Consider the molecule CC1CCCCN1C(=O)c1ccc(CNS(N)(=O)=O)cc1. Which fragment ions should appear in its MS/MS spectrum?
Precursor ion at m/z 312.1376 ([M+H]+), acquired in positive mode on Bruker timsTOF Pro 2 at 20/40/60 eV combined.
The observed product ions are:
mz,intensity
312.138,100
132.045,43
213.034,26
104.050,21
196.007,19
91.054,13
77.039,9
134.060,9
295.111,8
98.097,5
233.165,4
89.039,4
Collision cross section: 175.3
